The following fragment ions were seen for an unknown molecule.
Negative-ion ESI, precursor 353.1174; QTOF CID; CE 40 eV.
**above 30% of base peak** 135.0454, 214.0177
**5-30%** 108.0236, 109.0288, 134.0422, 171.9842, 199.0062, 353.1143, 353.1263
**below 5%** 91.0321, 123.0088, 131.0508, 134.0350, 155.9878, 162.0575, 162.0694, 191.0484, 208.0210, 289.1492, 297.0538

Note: [M-H]- assumed; M = 353.1174 + 1.0073 = 354.1247 Da.
Elemental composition C16H22N2O5S (-0.8 ppm, RDBE 7), picked from 91 formulas within 10 ppm.
Interpretation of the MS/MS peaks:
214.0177 C8H8NO4S-, loss of C8H13NO
199.0062 C8H7O4S-, loss of C8H14N2O
171.9842 C9H2NOS-, loss of C7H19NO4
135.0454 C8H7O2-, loss of C8H14N2O3S
109.0288 C6H5O2-, loss of C10H16N2O3S
Best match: O=S(=O)(NCC1CN(C2CC2)CCO1)c1cccc2c1OCCO2 [C16H22N2O5S]
